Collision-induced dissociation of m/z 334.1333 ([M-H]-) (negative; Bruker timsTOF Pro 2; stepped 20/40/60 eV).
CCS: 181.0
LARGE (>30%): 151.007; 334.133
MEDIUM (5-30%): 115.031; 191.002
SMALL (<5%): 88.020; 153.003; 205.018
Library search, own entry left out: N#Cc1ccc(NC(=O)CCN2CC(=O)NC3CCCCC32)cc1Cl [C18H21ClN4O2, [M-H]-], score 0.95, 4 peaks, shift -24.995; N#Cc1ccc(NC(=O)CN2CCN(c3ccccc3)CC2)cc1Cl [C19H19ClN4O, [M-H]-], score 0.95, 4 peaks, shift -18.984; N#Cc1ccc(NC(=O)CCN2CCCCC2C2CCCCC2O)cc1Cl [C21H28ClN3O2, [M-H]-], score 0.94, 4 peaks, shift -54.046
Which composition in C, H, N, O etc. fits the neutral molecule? C17H22ClN3O2
What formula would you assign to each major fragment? 191.002 C9H4ClN2O-; 151.007 C7H4ClN2-; 115.031 C7H3N2-
Compound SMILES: N#Cc1ccc(NC(=O)CCN2CCCCC2CCO)cc1Cl
